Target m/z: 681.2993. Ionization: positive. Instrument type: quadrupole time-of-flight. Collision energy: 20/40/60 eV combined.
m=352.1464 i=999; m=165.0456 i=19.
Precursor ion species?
[2M+Na]+
Assigned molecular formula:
C18H23N3OS
Which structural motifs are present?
urea, benzene ring, thiazole
Structure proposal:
Cc1csc(C(C)NC(=O)NC2(c3ccccc3)CC2(C)C)n1
State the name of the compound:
3-(2,2-dimethyl-1-phenylcyclopropyl)-1-[1-(4-methyl-1,3-thiazol-2-yl)ethyl]urea
